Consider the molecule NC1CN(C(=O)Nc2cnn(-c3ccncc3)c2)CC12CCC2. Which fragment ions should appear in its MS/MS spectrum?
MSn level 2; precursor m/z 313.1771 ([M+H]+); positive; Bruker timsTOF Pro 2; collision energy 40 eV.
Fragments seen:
strong (>30%): 187.062 [C9H7N4O+]
medium (5-30%): 159.067 [C8H7N4+] 132.057 131.061 [C8H7N2+]
CCS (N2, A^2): 187.0
